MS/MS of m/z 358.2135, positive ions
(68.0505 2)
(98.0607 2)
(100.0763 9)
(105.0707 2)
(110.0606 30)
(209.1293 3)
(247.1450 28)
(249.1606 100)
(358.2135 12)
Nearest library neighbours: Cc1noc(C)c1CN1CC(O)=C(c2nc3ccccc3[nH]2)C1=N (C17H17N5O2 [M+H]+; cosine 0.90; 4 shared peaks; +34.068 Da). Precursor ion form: [M+H]+. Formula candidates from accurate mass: C20H27N3O3 (+2.7 ppm), C12H31N5O5S (+4.6 ppm), C13H32FN5OS2 (+8.4 ppm); 41 CHNOPSFCl formulas within 10 ppm. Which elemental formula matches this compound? C20H27N3O3. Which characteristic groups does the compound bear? amide, tertiary amine, benzene ring, pyrrolidine. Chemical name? 2-{3-[(3,5-dimethyl-1,2-oxazol-4-yl)methoxy]pyrrolidin-1-yl}-N-[(3-methylphenyl)methyl]acetamide. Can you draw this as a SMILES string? Cc1cccc(CNC(=O)CN2CCC(OCc3c(C)noc3C)C2)c1. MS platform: Bruker timsTOF Pro 2. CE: 20 eV. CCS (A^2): 193.7.
